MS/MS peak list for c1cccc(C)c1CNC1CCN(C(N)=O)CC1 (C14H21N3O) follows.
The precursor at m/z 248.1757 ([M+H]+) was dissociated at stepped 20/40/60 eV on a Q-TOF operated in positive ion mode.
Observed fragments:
{mz 77.039 intensity 17; mz 79.055 intensity 11; mz 103.055 intensity 10; mz 105.070 intensity 100; mz 127.087 intensity 4; mz 231.150 intensity 6; mz 248.177 intensity 8}
CCS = 156.7
